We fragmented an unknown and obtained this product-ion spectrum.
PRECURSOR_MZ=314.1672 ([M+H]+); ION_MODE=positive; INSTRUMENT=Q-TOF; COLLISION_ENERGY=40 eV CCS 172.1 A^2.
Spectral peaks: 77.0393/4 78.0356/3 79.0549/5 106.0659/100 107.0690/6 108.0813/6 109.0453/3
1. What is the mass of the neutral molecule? 313.1590
2. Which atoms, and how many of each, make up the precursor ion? C18H21FN3O+
3. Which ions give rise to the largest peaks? 109.0453 C7H6F+; 108.0813 C7H10N+
4. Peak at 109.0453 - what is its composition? C7H6F+
5. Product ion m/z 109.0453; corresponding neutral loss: C11H15N3O
6. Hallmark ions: 109.0453 = fluorobenzyl
7. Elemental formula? C18H20FN3O
8. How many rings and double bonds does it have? 10
9. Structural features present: lactam, secondary amine, benzene ring, pyridine, aryl fluoride
10. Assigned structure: O=C1C(NCc2cccnc2C)CCN1Cc1ccc(F)cc1
11. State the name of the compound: 1-[(4-fluorophenyl)methyl]-3-{[(2-methylpyridin-3-yl)methyl]amino}pyrrolidin-2-one
